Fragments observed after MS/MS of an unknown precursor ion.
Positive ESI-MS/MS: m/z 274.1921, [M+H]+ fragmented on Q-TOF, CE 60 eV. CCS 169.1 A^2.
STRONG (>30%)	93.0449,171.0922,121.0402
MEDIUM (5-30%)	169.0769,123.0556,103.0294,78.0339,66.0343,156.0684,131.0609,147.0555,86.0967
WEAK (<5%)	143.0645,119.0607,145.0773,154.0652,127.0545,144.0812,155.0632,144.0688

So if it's [M+H]+, the molecule itself is 274.1921 - 1.0073 = 273.1848 Da.
10 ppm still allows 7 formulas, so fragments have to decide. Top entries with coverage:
C16H23N3O +2.6 ppm, 88%
C14H28NO2P -3.4 ppm, 7%
C9H20FN9 +8.2 ppm, 73%
Most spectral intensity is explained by C16H23N3O; it sits at +2.6 ppm with RDBE 7.
So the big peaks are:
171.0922 C11H11N2+, loss of C5H13NO
169.0769 C11H9N2+, loss of C5H15NO
156.0684 C10H8N2+, loss of C6H16NO
123.0556 C6H7N2O+, loss of C10H17N
121.0402 C6H5N2O+, loss of C10H19N
103.0294 C6H3N2+, loss of C10H21NO
93.0449 C5H5N2+, loss of C11H19NO
78.0339 C5H4N+, loss of C11H20N2O
66.0343 C4H4N+, loss of C12H20N2O
Matched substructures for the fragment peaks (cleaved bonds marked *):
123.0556 *Nc1ncccc1C(*)=O
121.0402 *Nc1ncccc1C(*)=O
93.0449 *Nc1ncccc1*
78.0339 *c1cccnc1*
Assigned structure CC1CCN(C(=O)c2cccnc2NC2CCCC2)C1; molecular formula C16H23N3O.
